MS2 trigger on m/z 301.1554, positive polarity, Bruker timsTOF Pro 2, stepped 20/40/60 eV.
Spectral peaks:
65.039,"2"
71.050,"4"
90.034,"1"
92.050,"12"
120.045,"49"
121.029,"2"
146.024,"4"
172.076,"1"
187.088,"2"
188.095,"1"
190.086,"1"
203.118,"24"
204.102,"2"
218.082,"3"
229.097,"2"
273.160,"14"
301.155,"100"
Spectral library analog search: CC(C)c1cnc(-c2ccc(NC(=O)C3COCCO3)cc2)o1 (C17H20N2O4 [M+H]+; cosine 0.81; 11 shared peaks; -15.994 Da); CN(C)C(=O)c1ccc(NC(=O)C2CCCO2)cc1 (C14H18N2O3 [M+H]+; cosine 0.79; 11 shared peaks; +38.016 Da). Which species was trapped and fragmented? [M+H]+. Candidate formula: C17H20N2O3. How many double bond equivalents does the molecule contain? 9. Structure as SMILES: CC(C)c1cnc(-c2ccc(NC(=O)C3CCCO3)cc2)o1. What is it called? N-{4-[5-(propan-2-yl)-1,3-oxazol-2-yl]phenyl}oxolane-2-carboxamide.
